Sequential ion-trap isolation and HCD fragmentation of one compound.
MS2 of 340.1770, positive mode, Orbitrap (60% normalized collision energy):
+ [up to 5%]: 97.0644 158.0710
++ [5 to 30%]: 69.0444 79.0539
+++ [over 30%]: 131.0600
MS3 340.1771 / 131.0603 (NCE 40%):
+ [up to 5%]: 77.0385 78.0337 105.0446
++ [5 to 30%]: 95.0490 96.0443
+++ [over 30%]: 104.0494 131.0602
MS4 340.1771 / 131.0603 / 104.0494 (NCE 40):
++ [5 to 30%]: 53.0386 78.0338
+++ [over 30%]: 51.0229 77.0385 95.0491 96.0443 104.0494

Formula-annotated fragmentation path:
C18H22N5O2+, minus C10H15N3O2 gives C8H7N2+, minus CHN gives C7H6N+
- What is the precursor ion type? [M+H]+
- Which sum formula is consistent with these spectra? C18H21N5O2
- Any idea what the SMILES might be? c1(CC(=O)NC2CC(Cn3cccn3)CC2O)c[nH]c2cccnc12
